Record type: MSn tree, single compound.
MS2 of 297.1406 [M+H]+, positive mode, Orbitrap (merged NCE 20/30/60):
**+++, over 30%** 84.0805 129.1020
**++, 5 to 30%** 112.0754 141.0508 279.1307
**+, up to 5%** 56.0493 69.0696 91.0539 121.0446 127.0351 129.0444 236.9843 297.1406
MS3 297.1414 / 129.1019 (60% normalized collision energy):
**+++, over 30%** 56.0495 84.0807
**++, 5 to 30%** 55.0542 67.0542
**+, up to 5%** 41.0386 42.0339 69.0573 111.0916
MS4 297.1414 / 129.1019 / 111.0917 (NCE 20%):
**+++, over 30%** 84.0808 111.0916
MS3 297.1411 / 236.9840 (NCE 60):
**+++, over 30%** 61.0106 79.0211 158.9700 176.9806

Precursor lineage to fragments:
C15H19F2N2O2+, minus C9H6F2O gives C6H13N2O+, minus H2O gives C6H11N2+
Top-ranked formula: C15H18F2N2O2
Compound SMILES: O=C(CCc1cccc(F)c1F)NC1CCCCNC1=O
